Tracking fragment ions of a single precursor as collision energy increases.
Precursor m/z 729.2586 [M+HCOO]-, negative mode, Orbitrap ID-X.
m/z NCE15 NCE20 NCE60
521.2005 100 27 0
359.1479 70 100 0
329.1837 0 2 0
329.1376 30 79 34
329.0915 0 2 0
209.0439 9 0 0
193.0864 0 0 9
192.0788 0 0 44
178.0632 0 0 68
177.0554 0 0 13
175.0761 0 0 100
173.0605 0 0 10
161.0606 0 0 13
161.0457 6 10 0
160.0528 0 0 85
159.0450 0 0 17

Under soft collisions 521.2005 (C26H33O11-) leads; under hard collisions 175.0761 (C11H11O2-) leads.
Give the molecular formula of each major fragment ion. 521.2005 C26H33O11-; 192.0788 C11H12O3-; 178.0632 C10H10O3-; 177.0554 C10H9O3-; 175.0761 C11H11O2-; 173.0605 C11H9O2-; 161.0606 C10H9O2-; 160.0528 C10H8O2-. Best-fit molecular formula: C32H44O16. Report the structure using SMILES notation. COc1cc(CC2COC(c3ccc(OC4OC(CO)C(O)C(O)C4O)c(OC)c3)C2CO)ccc1OC1OC(CO)C(O)C(O)C1O. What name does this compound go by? Clemastanin B. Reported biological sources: Sedum sarmentosum.
